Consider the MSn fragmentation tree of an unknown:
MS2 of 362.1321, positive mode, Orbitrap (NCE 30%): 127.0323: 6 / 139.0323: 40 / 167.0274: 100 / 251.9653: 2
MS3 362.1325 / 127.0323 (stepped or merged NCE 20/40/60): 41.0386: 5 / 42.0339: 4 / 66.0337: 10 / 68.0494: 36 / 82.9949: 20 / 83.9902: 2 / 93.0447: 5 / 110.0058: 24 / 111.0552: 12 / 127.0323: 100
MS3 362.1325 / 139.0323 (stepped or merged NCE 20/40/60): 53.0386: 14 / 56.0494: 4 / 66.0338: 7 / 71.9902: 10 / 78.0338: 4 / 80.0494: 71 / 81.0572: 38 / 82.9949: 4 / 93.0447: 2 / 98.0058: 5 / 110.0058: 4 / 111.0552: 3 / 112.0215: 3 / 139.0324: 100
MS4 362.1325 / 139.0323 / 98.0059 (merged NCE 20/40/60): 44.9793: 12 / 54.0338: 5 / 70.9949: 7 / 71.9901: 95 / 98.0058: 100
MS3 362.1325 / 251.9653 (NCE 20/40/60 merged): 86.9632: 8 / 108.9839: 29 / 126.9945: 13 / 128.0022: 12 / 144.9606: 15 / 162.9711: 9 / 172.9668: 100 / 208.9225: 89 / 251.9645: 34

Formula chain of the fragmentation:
C21H20N3OS+, minus C16H13NO gives C5H7N2S+
C21H20N3OS+, minus C15H13NO gives C6H7N2S+, minus C2H3N gives C4H4NS+
Q: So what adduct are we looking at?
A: [M+H]+
Q: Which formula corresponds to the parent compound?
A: C21H19N3OS
Q: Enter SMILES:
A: Cc1ccnc(SCC(=O)N2c3ccccc3CCc3ccccc32)n1
